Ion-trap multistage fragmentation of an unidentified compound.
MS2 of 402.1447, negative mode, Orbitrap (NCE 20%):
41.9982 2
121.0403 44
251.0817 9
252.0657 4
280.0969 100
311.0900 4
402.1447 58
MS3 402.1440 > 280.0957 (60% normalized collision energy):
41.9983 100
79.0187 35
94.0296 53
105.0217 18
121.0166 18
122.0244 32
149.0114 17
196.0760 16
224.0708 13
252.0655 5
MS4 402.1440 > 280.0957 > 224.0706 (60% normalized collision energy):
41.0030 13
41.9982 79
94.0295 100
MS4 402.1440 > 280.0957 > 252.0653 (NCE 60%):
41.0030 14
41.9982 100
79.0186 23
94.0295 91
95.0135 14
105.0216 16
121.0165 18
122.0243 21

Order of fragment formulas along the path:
C23H20N3O4- -(C6H6N2O)-> C17H14NO3- -(C3H4O)-> C14H10NO2-
C23H20N3O4- -(C6H6N2O)-> C17H14NO3- -(C2H4)-> C15H10NO3-
{"adduct": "[M-H]-", "formula": "C23H21N3O4", "smiles": "O=C(NC(Cc1ccccc1)C(=O)Nc1ccc2c(c1)OCCO2)c1cccnc1"}
